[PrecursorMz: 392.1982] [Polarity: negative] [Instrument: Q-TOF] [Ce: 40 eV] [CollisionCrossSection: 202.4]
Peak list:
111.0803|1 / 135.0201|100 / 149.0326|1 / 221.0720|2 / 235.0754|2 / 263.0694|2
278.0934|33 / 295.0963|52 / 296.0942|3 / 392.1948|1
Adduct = [M-H]-
Formula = C23H27N3O3
Smiles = CN1C(=O)CCc2cc(C(=O)Nc3ncccc3OCC3CCCCC3)ccc21
